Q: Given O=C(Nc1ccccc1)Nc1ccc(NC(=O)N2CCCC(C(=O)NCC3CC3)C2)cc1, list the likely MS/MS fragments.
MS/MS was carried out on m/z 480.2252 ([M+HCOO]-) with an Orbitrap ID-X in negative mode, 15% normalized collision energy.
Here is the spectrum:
434.219[100]
315.182[40]
341.161[12]
181.134[9]
252.077[5]
